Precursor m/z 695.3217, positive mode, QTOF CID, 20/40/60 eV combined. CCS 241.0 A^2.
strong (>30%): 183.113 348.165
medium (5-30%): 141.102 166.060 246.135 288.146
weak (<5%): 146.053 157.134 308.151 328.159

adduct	[2M+H]+
formula	C14H20F3N5O2
smiles	CC(=O)N1CCC(CNC(=O)Nc2cn(C)nc2C(F)(F)F)CC1
